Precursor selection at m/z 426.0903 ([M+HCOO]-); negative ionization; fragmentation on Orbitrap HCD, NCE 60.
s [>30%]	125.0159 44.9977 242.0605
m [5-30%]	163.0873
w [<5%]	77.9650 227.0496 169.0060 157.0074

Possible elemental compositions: C24H16NO2P (+0.6 ppm), C16H17F5NO2P (+1.0 ppm), C11H24FNO8S2 (-1.7 ppm), C17H20ClN3O3S (+1.9 ppm), C9H18F3N5O6S (-2.3 ppm); 77 CHNOPSFCl formulas within 5 ppm
Elemental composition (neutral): C17H20ClN3O3S
MS2 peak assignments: 242.0605 C9H12N3O3S-; 163.0873 C9H11N2O-; 125.0159 C7H6Cl-
Best-matching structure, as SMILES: CN1CCCn2cc(S(=O)(=O)NCCc3ccc(Cl)cc3)cc2C1=O
Can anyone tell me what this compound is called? N-[2-(4-CHLOROPHENYL)ETHYL]-2-METHYL-1-OXO-1H,2H,3H,4H,5H-PYRROLO[1,2-A][1,4]DIAZEPINE-8-SULFONAMIDE
